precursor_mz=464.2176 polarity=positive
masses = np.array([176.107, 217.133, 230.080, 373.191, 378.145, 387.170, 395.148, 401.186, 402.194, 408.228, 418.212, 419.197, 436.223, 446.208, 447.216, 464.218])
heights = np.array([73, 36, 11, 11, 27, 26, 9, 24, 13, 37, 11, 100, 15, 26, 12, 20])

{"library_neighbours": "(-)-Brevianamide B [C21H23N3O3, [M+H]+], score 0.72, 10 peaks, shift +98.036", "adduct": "[M+H]+", "formula": "C26H29N3O5", "precursor_ion": "C26H30N3O5+", "fragments": "419.197 C25H27N2O4+; 408.228 C24H30N3O3+; 378.145 C21H20N3O4+; 217.133 C13H17N2O+; 176.107 C11H14NO+", "name": "(-)-Notoamide U", "smiles": "CC1(C)C=Cc2c(ccc3c2[N+]([O-])=C2C3(O)CC34NC(=O)C5(CCCN5C3=O)CC4C2(C)C)O1", "main_family": "Trichocomaceae", "instrument": "Orbitrap ID-X", "collision_energy": "NCE 30%"}
